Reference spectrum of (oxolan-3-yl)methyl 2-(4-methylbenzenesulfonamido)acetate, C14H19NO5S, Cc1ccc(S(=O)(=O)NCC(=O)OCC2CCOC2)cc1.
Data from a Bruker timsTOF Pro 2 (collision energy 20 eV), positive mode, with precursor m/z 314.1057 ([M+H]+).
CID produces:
strong (>30%): 85.0647 155.0165 184.0433
medium (5-30%): 91.0547 202.0541 230.0491 314.1046
weak (<5%): 67.0545 139.0218
CCS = 175.6
